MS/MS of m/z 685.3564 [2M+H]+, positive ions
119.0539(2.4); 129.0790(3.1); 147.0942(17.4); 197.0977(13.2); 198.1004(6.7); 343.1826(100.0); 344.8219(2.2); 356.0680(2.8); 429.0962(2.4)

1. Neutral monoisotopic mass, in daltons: 342.1744
2. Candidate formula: C20H23FN2O2
3. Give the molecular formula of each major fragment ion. 147.0942 C6H12FN2O+
4. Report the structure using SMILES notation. CN(Cc1ccccc1OCc1ccccc1)C(=O)C1CC(F)CN1
5. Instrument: Bruker timsTOF Pro 2
6. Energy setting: stepped 20/40/60 eV
7. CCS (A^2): 241.0
